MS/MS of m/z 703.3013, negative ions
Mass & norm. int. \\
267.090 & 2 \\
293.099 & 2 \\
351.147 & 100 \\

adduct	[2M-H]-
neutral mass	352.1535
formula	C19H20N4O3
fragments	351.147 C19H19N4O3-
smiles	Cn1c(=O)[nH]c2ncc(-c3cccc(C(=O)NC4CC(C)(O)C4)c3)cc21
instrument	Bruker timsTOF Pro 2
collision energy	stepped 20/40/60 eV
ccs	268.4
